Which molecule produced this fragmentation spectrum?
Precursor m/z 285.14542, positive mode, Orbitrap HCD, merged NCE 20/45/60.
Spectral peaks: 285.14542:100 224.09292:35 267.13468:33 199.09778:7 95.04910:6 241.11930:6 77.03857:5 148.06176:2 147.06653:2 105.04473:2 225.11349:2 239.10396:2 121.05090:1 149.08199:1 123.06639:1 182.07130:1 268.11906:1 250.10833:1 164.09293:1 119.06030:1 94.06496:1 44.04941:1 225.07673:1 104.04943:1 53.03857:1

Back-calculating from [M+H]+, 285.14542 - 1.0073 yields a neutral mass of 284.1381 Da.
5 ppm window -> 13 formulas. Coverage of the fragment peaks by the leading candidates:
C10H21FN2O6 -0.8 ppm, 75%
C14H16N6O -1.5 ppm, 99%
C11H25FN2OS2 -3.8 ppm, 76%
In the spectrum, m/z 148.06176 is attributed to C6H6N5+ from C14H16N6O, which C11H25FN2OS2 cannot reproduce.
Most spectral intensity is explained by C14H16N6O; it sits at -1.5 ppm with RDBE 10.
Subformula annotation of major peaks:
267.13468 C14H15N6+, loss of water (H2O)
241.11930 C12H13N6+, loss of C2H4O
224.09292 C12H10N5+, loss of C2H7NO
77.03857 C6H5+, loss of C8H12N6O; phenyl
Fragment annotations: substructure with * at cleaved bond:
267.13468 *CCNc1nc(Nc2ccccc2)c2cnn(C)c2n1
241.11930 *Nc1nc(Nc2ccccc2)c2cnn(C)c2n1
224.09292 *c1nc(Nc2ccccc2)c2cnn(C)c2n1
77.03857 *c1ccccc1
Compound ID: 2-((1-methyl-4-(phenylamino)-1H-pyrazolo(3,4-d)pyrimidin-6-yl)amino)ethanol; molecular formula C14H16N6O; SMILES c1ccccc1Nc1nc(NCCO)nc2c1cnn2C
